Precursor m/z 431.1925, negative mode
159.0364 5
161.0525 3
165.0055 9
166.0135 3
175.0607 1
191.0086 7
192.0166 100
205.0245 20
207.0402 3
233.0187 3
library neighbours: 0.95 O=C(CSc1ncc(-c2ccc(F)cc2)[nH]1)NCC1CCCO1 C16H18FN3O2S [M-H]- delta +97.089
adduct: [M-H]-
formula: C22H29FN4O2S
smiles: O=C(CSc1ncc(-c2ccc(F)cc2)[nH]1)NCC1(N2CCOCC2)CCCCC1
instrument: Bruker timsTOF Pro 2
collision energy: 60 eV
ccs: 200.3
